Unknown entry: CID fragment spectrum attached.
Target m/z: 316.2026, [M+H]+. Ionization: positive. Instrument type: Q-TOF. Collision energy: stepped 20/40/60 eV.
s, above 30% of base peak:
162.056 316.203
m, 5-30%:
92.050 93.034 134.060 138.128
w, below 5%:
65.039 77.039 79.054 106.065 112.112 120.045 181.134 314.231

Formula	C18H25N3O2
Rdbe	8
Groups	amide, secondary amine, benzene ring, piperidine
Smiles	CC(=O)Nc1cccc(C(=O)N2CCC3(CCNCC3)CC2)c1
